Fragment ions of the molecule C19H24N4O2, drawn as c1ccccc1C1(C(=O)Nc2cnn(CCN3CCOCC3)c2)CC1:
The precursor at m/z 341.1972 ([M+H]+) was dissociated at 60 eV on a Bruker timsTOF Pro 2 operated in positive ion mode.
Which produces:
> 30 %	114.092
5–30 %	70.066, 84.082, 86.097, 117.071
≤ 5 %	115.055
CCS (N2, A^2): 192.8
